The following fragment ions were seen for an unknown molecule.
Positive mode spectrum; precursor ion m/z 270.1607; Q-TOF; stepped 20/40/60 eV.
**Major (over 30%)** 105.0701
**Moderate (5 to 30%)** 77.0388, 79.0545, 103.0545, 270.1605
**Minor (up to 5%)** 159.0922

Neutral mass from [M+H]+: 270.1607 - 1.0073 = 269.1534 Da.
Of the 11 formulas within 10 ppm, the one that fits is C16H19N3O (+2.3 ppm, RDBE 9).
Interpretation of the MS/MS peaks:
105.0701 C8H9+, loss of C8H11N3O
103.0545 C8H7+, loss of C8H13N3O
79.0545 C6H7+, loss of C10H13N3O
77.0388 C6H5+, loss of C10H15N3O; phenyl
Fragment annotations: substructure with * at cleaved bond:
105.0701 *Cc1ccc(C)cc1
103.0545 *Cc1ccc(C)cc1
79.0545 *c1ccc(*)cc1
77.0388 *c1ccc(*)cc1
The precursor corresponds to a C16H19N3O species with structure Cc1ccc(CNc2oc(CC(C)C)nc2C#N)cc1.
